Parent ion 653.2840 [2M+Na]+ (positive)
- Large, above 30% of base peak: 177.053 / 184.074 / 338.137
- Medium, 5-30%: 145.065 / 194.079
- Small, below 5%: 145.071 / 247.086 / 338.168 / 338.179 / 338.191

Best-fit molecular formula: C18H21NO4
Present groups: carboxylic acid, amide, benzene ring, furan
Assigned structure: CC(NC(=O)CC1(C(=O)O)CCCC1)c1cc2ccccc2o1
Which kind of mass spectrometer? Bruker timsTOF Pro 2
Which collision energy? 60 eV
CCS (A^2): 243.6
